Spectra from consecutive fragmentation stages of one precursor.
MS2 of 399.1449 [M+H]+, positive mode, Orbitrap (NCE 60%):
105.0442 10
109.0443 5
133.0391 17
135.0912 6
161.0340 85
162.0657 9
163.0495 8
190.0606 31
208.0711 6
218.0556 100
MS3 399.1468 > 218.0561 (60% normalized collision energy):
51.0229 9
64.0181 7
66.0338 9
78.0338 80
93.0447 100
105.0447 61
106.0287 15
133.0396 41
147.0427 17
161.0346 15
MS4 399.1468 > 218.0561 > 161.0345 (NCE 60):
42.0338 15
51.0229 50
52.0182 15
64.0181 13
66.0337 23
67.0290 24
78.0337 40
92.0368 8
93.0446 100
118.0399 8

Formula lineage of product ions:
C20H20FN4O4+ -(C10H12FNO)-> C10H8N3O3+ -(C2H3NO)-> C8H5N2O2+
1. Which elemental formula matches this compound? C20H19FN4O4
2. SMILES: Cn1c(=O)c2cc(C(=O)N3CCOC(c4ccccc4F)C3)cnc2n(C)c1=O
